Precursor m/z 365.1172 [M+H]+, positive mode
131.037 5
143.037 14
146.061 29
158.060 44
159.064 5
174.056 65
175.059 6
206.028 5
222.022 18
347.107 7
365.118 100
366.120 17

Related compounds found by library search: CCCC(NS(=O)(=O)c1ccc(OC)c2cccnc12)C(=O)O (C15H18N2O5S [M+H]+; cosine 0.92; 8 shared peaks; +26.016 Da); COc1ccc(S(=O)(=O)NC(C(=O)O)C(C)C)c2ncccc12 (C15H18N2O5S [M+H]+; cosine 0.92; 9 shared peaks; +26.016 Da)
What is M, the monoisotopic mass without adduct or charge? 364.1093
What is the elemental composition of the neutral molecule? C17H20N2O5S
Exercise: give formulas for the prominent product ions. 222.022 C10H8NO3S+, 158.060 C10H8NO+, 146.061 C9H8NO+
Unsaturation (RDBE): 9
Functional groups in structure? carboxylic acid; methoxy; sulfonamide; benzene ring; pyridine; piperidine
Which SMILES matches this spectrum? COc1ccc(S(=O)(=O)N2CCCC(CC(=O)O)C2)c2ncccc12
Instrument: Bruker timsTOF Pro 2
CE: stepped 20/40/60 eV
Collision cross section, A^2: 176.2
